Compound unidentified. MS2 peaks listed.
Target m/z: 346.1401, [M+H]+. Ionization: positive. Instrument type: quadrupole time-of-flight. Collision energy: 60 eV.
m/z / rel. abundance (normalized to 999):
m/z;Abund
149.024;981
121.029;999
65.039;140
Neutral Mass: 345.1325
Precursor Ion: C17H20N3O5+
Fragments: 149.024 C8H5O3+, 121.029 C7H5O2+, 65.039 C5H5+
Formula: C17H19N3O5
Rdbe: 10
Groups: amide, benzene ring, morpholine
Smiles: CC(C)c1nnc(C2COCCN2C(=O)c2ccc3c(c2)OCO3)o1
